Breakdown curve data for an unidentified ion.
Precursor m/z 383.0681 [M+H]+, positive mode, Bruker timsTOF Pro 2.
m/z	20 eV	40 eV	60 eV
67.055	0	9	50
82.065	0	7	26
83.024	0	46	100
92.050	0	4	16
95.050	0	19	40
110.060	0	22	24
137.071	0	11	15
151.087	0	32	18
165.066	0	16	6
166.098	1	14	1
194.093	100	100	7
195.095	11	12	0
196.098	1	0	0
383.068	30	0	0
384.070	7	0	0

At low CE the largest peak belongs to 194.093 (C9H12N3O2+); by high CE, 83.024 (C3H3N2O+) is largest.
MS2 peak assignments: 194.093 C9H12N3O2+; 166.098 C8H12N3O+; 165.066 C8H9N2O2+; 151.087 C8H11N2O+; 137.071 C7H9N2O+; 110.060 C6H8NO+; 95.050 C6H7O+; 92.050 C6H6N+. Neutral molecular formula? C16H16Cl2N4O3. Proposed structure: Cc1noc(C2CCCN(C(=O)C(=O)Nc3cccc(Cl)c3Cl)C2)n1.
